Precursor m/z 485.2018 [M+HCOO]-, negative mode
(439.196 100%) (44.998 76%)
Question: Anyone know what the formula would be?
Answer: C21H27F3N4O3
Question: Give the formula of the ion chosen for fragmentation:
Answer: C22H28F3N4O5-
Question: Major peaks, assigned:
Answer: 439.196 C21H26F3N4O3-
Question: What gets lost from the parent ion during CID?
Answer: CH2O2 (formic acid from the adduct) to 439.196
Question: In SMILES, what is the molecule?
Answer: c1(OC)ccc(OC)cc1-c1cc(C(=O)NCC2CCN(CC(F)(F)F)CC2)n(C)n1
Question: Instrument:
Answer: Orbitrap ID-X
Question: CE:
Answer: 20% (normalized)
